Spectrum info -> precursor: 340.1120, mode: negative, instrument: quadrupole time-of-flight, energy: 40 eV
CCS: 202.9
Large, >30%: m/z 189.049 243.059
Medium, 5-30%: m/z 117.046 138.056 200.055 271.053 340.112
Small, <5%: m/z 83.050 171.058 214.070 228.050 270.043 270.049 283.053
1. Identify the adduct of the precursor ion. [M-H]-
2. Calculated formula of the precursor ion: C18H18N3O2S-
3. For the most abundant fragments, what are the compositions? 271.053 C14H11N2O2S-; 243.059 C13H11N2OS-; 189.049 C10H9N2S-; 138.056 C7H8NO2-; 117.046 C7H5N2-
4. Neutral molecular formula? C18H19N3O2S
5. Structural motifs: amide; lactam; benzene ring; thiazole
6. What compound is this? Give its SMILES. Cc1csc(-c2ccc(NC(=O)C3CC(=O)N(C4CC4)C3)cc2)n1
